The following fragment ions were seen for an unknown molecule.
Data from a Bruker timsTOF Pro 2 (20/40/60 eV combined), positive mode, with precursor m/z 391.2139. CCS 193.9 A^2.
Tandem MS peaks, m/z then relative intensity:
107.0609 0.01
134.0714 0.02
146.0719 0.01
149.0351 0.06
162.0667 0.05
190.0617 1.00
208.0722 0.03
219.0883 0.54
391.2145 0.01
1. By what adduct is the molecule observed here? [M+H]+
2. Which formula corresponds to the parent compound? C23H26N4O2
3. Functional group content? amide; benzene ring; pyridine; pyrazole
4. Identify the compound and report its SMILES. Cn1cc(C(=O)N2CC3(CCCCC3)C2c2ccccc2)c(=O)c2cnn(C)c21
5. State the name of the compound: 1,7-dimethyl-5-{1-phenyl-2-azaspiro[3.5]nonane-2-carbonyl}-1H,4H,7H-pyrazolo[3,4-b]pyridin-4-one
